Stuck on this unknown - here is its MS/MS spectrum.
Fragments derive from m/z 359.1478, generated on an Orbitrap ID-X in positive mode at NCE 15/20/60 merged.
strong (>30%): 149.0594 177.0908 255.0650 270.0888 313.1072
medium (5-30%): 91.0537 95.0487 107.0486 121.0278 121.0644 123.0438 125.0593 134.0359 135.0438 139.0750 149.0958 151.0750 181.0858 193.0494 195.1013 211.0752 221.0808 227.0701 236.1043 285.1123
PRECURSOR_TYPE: [M+H-H2O]+. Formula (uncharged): C20H24O7. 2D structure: CCOC(=O)C(Oc1ccccc1OC)C(O)c1ccc(OC)c(OC)c1.
